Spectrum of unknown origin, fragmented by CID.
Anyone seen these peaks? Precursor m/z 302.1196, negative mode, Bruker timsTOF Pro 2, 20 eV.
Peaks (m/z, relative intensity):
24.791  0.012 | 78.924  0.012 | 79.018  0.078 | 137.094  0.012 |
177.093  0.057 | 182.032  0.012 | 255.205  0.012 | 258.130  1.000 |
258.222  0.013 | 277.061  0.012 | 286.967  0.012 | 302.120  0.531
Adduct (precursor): [M-H]-
What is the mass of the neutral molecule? 303.1271
PRECURSOR_FORMULA: C17H17FNO3-
Elemental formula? C17H18FNO3
What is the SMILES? O=C(O)c1ccoc1CN1CCC(Cc2ccc(F)cc2)C1
Name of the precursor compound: 2-({3-[(4-fluorophenyl)methyl]pyrrolidin-1-yl}methyl)furan-3-carboxylic acid
